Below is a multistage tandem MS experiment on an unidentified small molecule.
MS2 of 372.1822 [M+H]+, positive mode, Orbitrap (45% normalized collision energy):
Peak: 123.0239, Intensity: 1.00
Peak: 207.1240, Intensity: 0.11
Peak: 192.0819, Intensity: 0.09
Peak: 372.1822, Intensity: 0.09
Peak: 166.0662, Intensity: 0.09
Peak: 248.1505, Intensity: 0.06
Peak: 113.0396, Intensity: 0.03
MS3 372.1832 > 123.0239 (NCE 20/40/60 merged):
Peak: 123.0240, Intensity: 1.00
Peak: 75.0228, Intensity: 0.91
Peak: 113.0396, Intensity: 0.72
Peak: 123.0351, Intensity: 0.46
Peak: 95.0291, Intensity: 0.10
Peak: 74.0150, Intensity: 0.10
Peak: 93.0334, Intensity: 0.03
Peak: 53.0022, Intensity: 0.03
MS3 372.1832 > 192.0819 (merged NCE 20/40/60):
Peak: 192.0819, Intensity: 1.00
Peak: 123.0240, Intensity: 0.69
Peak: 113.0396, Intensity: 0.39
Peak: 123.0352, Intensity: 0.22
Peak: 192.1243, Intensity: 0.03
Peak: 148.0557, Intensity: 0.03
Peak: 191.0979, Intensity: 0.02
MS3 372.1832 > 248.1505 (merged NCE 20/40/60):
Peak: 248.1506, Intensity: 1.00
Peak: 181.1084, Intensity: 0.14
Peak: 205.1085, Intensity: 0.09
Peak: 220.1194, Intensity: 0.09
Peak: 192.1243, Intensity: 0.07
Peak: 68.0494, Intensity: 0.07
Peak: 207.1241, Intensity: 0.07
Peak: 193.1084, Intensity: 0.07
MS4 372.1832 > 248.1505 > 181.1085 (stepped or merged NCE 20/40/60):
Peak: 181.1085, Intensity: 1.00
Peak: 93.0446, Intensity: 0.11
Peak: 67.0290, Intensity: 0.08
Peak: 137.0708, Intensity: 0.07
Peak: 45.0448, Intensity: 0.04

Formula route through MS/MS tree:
C19H23FN5O2+ -(C12H19N5O)-> C7H4FO+
C19H23FN5O2+ -(C8H12N4O)-> C11H11FNO+
C19H23FN5O2+ -(C7H5FO)-> C12H18N5O+ -(C4H5N)-> C8H13N4O+
formula	C19H22FN5O2
smiles	O=C(c1cccc(F)c1)N1CCN(c2cc(N3CCOCC3)ncn2)CC1
